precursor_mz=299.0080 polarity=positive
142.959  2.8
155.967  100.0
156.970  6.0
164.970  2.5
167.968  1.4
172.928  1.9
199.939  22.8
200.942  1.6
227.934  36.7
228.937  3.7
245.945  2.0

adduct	[M+H]+
neutral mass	298.0001
formula	C12H11ClN2OS2
smiles	CN(C(=O)c1csc(-c2ccc(Cl)s2)n1)C1CC1
instrument	Bruker timsTOF Pro 2
collision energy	40 eV
ccs	162.4
